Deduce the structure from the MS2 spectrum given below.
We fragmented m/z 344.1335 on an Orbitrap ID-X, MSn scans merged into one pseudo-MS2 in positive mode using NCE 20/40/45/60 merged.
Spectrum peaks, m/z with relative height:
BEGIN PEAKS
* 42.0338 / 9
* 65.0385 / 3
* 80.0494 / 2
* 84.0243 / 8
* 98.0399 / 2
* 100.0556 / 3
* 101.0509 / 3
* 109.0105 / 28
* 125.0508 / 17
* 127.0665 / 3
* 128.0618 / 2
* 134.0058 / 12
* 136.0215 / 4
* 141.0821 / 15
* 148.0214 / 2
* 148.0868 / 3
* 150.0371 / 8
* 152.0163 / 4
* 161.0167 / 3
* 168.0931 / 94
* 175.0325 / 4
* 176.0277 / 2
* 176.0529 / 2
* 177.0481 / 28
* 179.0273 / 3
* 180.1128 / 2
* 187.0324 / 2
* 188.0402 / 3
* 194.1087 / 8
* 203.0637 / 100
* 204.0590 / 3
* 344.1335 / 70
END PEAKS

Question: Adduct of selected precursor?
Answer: [M+H]+
Question: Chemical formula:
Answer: C17H18FN5S
Question: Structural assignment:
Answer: Cc1nc(C)c(F)c(N2CCN(c3nc4ccccc4s3)CC2)n1
